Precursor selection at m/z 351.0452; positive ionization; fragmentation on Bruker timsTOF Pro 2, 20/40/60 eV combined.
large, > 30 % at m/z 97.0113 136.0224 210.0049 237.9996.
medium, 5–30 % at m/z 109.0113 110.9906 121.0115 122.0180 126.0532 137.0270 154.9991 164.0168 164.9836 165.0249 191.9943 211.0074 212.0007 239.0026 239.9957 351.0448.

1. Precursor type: [M+H]+
2. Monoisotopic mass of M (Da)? 350.0371
3. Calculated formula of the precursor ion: C13H14F3N2O2S2+
4. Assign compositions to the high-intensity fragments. 237.9996 C10H8NO2S2+, 164.0168 C8H6NOS+, 126.0532 C4H7F3N+
5. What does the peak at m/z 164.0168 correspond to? C8H6NOS+
6. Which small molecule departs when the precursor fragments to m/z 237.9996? C3H6F3N
7. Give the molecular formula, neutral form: C13H13F3N2O2S2
8. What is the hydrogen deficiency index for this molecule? 7
9. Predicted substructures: amide; thioether; thiophene; trifluoromethyl
10. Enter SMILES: FC(F)(F)CN(C)C(=O)CSCc1cc(-c2cccs2)on1
